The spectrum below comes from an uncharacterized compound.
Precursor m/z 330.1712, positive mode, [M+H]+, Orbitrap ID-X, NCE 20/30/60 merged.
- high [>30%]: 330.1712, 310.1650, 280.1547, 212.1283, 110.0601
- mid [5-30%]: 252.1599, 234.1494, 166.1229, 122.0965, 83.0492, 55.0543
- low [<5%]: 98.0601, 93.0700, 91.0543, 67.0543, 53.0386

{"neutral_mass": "329.1639", "precursor_ion": "C16H25FNO5+", "neutral_losses": "FH (hydrogen fluoride) to 310.1650", "formula": "C16H24FNO5", "smiles": "O=C(O)C1CCC(C2CCN(C(=O)C3(F)CCOCC3)CC2)O1"}
